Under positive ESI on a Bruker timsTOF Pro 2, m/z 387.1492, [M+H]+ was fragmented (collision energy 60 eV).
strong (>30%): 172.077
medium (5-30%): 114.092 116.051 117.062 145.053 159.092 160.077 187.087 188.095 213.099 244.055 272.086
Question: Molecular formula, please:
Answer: C19H22N4O3S
Question: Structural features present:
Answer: amide; methoxy; thioether; benzene ring; pyridine; morpholine
Question: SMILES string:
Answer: COc1ccc2c(C)cc3nnc(SC(C)C(=O)N4CCOCC4)n3c2c1
